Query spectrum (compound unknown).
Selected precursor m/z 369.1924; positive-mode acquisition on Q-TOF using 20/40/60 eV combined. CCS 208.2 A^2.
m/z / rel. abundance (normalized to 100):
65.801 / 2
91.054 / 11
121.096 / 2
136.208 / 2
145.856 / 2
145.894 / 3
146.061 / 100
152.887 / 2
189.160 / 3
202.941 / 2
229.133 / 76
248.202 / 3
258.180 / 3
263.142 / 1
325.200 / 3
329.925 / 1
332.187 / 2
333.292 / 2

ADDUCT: [M+H]+
NEUTRAL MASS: 368.1848
FRAGMENTS: 229.133 C14H17N2O+; 146.061 C9H8NO+; 91.054 C7H7+
FORMULA: C20H24N4O3
GROUPS: methoxy, tertiary amine, nitrile, benzene ring, piperidine
SMILES: COc1ccc(CN2CCCCC2c2nnc(C3CCCO3)o2)cc1C#N
